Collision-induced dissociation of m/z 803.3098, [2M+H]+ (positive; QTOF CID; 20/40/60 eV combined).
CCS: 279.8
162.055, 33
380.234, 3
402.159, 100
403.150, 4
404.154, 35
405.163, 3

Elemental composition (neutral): C21H24ClN3O3. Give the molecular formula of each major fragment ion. 162.055 C9H8NO2+. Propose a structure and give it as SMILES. CC(=O)Nc1cccc(C(=O)N2CCN(CCOc3ccc(Cl)cc3)CC2)c1. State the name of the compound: N-(3-{4-[2-(4-chlorophenoxy)ethyl]piperazine-1-carbonyl}phenyl)acetamide.
